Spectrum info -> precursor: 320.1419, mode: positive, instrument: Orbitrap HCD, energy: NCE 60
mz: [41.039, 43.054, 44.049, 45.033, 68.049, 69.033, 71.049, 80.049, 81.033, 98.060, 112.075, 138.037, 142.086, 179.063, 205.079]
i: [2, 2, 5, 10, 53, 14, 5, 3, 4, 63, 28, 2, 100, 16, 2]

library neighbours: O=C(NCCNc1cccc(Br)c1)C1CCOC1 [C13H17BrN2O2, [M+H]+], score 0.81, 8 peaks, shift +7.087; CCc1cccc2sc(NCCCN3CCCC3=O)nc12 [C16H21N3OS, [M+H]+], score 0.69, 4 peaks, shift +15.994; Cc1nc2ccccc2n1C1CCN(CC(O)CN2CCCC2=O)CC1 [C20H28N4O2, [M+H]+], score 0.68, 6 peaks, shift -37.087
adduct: [M+H]+
neutral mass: 319.1354
candidate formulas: C9H24ClFN5O2P (+1.9 ppm), C16H21N3O2S (-2.6 ppm), C8H23ClFN7OS (-3.5 ppm); 23 CHNOPSFCl formulas within 5 ppm
formula: C16H21N3O2S
smiles: Cc1nn(CCNC(=O)C2CCOC2)c(C)c1-c1cccs1
